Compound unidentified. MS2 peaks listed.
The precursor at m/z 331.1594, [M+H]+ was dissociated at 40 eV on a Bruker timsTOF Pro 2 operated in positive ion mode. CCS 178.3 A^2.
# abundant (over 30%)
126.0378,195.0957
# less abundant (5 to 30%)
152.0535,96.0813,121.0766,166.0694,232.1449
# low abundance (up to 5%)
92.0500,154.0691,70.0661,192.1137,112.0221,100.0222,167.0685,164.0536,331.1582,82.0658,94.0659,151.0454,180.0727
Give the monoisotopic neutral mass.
330.1514
What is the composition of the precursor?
C17H23N4OS+
Which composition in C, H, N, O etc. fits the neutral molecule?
C17H22N4OS
Output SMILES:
Cc1csc(C2CCCN(CC(=O)NCc3cccnc3)C2)n1
